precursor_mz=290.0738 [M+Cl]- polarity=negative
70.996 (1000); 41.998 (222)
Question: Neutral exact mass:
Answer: 255.1041
Question: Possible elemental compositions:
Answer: C9H11F2N7 (0.0 ppm), C11H14F5N (-0.9 ppm), C11H17N3O2S (+1.0 ppm), C10H19ClFNO3 (+2.5 ppm), C6H12F3N7O (-4.5 ppm); 9 CHNOPSFCl formulas within 5 ppm
Question: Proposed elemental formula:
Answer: C11H17N3O2S
Question: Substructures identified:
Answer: amide; alcohol
Question: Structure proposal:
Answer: Cc1nnsc1C(=O)NCC1(O)CCCCC1
Question: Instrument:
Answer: Orbitrap ID-X
Question: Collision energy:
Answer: 60% (normalized)
